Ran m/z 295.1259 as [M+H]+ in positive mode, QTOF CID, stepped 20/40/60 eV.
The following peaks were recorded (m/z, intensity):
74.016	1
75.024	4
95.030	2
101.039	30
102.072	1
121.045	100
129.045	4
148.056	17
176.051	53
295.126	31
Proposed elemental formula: C15H16F2N2O2
Write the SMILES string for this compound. OCC1CC(F)CN1Cc1coc(-c2ccc(F)cc2)n1
